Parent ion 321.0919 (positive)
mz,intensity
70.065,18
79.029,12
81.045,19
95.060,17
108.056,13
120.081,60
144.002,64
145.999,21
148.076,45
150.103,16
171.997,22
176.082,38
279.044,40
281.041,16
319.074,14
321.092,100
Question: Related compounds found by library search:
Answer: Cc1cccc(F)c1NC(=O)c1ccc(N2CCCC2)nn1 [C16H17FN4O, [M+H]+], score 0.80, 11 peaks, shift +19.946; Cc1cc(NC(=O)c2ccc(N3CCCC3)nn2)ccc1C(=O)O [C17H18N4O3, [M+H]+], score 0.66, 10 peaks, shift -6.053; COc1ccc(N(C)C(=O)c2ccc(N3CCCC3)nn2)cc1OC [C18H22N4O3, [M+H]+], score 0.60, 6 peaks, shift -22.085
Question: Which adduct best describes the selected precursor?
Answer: [M+H]+
Question: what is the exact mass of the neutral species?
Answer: 320.0840
Question: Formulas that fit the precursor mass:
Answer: C15H14ClFN4O (+1.9 ppm), C10H19F2O7P (+3.1 ppm), C18H13ClN4 (+5.5 ppm), C10H23Cl2N2O3P (+7.2 ppm); 79 CHNOPSFCl formulas within 10 ppm
Question: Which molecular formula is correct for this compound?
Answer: C15H14ClFN4O
Question: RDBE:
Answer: 10
Question: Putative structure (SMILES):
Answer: O=C(Nc1ccc(Cl)c(F)c1)c1ccc(N2CCCC2)nn1
Question: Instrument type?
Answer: Bruker timsTOF Pro 2
Question: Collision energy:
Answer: 40 eV
Question: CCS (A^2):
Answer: 180.4
